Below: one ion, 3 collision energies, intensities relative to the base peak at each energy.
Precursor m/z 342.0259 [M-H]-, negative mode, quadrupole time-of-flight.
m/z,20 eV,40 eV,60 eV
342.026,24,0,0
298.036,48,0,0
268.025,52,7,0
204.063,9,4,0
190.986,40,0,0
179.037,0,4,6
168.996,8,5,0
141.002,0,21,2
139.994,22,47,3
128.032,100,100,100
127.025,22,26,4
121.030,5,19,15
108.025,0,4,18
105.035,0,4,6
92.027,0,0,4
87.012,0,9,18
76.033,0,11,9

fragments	298.036 C13H10F2NO3S-, 141.002 C6H5O2S-, 139.994 C6H4O2S-, 128.032 C6H4F2N-, 121.030 C7H5O2-, 108.025 C6H3FN-
formula	C14H11F2NO5S
smiles	COc1ccc(S(=O)(=O)Nc2cc(F)cc(F)c2)cc1C(=O)O
